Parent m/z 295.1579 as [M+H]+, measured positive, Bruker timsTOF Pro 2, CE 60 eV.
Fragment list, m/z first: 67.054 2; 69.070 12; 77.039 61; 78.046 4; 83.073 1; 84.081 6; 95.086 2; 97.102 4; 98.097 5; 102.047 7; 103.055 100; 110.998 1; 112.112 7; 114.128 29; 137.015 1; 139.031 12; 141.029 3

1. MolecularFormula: C16H23ClN2O
2. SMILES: CC1CCN(C(=O)NCCc2cccc(Cl)c2)C(C)C1
